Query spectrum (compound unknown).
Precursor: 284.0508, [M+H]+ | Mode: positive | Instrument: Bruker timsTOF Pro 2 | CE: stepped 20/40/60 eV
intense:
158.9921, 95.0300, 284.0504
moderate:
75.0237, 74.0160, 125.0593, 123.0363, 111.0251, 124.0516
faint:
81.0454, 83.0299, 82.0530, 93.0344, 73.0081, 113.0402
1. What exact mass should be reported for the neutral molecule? 283.0427
2. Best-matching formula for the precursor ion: C11H11FN3O3S+
3. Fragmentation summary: 158.9921 C6H4FO2S+; 95.0300 C6H4F+
4. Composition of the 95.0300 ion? C6H4F+
5. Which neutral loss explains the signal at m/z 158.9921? C5H7N3O
6. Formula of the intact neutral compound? C11H10FN3O3S
7. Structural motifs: aniline nitrogen, sulfonamide, benzene ring, aryl fluoride
8. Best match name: N-(5-cyclopropyl-1,3,4-oxadiazol-2-yl)-2-fluorobenzene-1-sulfonamide
9. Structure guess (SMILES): O=S(=O)(Nc1nnc(C2CC2)o1)c1ccccc1F
